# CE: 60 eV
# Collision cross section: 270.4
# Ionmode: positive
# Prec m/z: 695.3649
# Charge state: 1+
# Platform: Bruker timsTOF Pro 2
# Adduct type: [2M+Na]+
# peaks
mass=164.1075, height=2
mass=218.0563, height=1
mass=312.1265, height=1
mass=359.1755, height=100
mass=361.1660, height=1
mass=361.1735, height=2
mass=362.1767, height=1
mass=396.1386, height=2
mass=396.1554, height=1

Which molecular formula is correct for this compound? C18H28N2O2S
What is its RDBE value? 6
Inferred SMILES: c1ccc(C(CC(C)C)NC(=O)N2CCOC(C)(C3CC3)C2)s1
